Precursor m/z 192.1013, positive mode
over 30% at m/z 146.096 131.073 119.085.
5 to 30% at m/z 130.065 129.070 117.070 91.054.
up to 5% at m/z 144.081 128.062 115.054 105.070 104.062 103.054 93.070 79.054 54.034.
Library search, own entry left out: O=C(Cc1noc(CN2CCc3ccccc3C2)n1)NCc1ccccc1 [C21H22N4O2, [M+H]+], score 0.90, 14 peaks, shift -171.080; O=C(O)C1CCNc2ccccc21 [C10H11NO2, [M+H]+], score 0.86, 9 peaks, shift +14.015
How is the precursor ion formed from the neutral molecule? [M+H]+
Monoisotopic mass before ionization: 191.0946
Proposed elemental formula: C11H13NO2
Annotated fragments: 146.096 C10H12N+, 131.073 C9H9N+, 119.085 C9H11+
What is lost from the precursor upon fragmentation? CH2O2 (formic acid (or H2O + CO)) to 146.096
Q: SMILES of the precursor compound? Cc1cccc2c1CCNC2C(=O)O
What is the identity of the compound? 5-methyl-1,2,3,4-tetrahydroisoquinoline-1-carboxylic acid
Instrument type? Orbitrap ID-X
Collision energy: NCE 60
